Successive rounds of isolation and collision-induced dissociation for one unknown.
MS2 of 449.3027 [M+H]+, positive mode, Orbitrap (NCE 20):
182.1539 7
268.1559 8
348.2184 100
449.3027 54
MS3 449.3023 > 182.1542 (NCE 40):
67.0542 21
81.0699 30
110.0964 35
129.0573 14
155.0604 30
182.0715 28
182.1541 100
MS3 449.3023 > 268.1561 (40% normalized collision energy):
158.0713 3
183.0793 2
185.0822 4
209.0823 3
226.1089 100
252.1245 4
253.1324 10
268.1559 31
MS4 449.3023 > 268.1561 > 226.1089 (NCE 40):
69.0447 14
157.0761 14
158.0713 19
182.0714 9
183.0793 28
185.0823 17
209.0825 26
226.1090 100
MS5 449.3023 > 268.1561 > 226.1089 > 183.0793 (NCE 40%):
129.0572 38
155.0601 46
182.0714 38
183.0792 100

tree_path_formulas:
C26H37N6O+ -(C15H17N5)-> C11H20NO+
C26H37N6O+ -(C11H19NO)-> C15H18N5+ -(C3H6)-> C12H12N5+ -(CH3N2)-> C11H9N3+
Q: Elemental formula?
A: C26H36N6O
Q: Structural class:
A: Organoheterocyclic compounds > Benzopyrazoles > Indazoles
Q: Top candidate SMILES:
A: CC(C)c1c2cc(-c3ccnc(NC4CCC(NC5CCOCC5)CC4)n3)ccc2nn1C
